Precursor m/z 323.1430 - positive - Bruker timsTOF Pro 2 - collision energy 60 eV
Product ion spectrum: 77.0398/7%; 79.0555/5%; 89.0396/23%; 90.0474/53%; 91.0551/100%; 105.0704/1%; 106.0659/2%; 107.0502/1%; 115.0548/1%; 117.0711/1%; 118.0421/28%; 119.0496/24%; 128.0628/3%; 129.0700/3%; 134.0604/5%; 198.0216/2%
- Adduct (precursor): [M+H]+
- What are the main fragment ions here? 119.0496 C8H7O+, 118.0421 C8H6O+, 91.0551 C7H7+, 90.0474 C7H6+, 89.0396 C7H5+
- Are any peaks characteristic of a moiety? 91.0551 = benzyl/tropylium, 77.0398 = phenyl
- Identify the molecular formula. C16H22N2O3S
- Ring/double-bond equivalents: 7
- Please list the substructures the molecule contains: amide, sulfonamide, benzene ring, pyrrolidine
- Identify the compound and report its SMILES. NS(=O)(=O)Cc1cccc(C(=O)N2CCCC2C2CCC2)c1
- Can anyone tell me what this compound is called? [3-(2-cyclobutylpyrrolidine-1-carbonyl)phenyl]methanesulfonamide
